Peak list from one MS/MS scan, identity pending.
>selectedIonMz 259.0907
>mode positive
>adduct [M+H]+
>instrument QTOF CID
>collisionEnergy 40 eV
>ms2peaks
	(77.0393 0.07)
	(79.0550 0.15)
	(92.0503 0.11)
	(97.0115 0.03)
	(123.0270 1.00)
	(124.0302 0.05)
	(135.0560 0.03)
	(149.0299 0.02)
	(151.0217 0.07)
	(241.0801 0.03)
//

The [M+H]+ assignment implies a neutral mass of 259.0907 - 1.0073 = 258.0834 Da.
Elemental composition C14H14N2OS (+2.9 ppm, RDBE 9), picked from 27 formulas within 10 ppm.
Identify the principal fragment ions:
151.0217 C8H7OS+, loss of C6H8N2
123.0270 C7H7S+, loss of C7H8N2O
97.0115 C5H5S+, loss of C9H10N2O
92.0503 C6H6N+, loss of C8H9NOS
77.0393 C6H5+, loss of C8H10N2OS
With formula C14H14N2OS, the structure that explains the spectrum is Cc1ccnc(NC(=O)c2sccc2C2CC2)c1.
